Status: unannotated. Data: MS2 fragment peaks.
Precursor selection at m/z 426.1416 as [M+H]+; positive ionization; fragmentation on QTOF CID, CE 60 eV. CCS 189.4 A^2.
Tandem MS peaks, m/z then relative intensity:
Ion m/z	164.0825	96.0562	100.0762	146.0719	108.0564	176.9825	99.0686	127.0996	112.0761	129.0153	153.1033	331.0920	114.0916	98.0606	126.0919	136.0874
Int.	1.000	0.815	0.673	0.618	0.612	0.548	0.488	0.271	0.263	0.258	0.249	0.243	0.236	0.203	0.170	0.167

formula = C18H21F2N5O3S
smiles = O=C(CCCNc1ncccn1)N1CCN(S(=O)(=O)c2ccc(F)cc2F)CC1
name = 1-[4-(2,4-difluorobenzenesulfonyl)piperazin-1-yl]-4-[(pyrimidin-2-yl)amino]butan-1-one
